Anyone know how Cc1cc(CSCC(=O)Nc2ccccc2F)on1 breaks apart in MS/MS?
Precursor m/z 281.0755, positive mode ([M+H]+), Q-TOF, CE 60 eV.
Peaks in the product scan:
strong (>30%): 92.050 [C6H6N+] 96.045 97.053 [C5H7NO+] 112.057 [C6H7FN+]
medium (5-30%): 100.022 [C4H6NS+] 111.049 124.056 [C7H7FN+] 128.017
